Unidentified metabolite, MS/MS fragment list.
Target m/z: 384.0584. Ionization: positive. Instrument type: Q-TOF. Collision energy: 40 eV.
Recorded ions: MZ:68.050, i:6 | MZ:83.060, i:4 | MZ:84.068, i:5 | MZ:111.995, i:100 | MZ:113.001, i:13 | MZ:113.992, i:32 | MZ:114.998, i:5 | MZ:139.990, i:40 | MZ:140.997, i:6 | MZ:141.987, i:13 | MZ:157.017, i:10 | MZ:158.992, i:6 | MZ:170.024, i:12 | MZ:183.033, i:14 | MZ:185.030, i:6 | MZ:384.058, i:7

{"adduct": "[M+H]+", "fragments": "157.017 C6H6ClN2O+, 139.990 C6H3ClNO+, 111.995 C5H3ClN+", "formula": "C16H15ClFN3O3S", "rdbe": "10", "groups": "amide, sulfonamide, benzene ring, pyridine, piperazine, aryl fluoride, aryl chloride", "smiles": "O=C(c1cc(Cl)ccn1)N1CCN(S(=O)(=O)c2ccccc2F)CC1"}
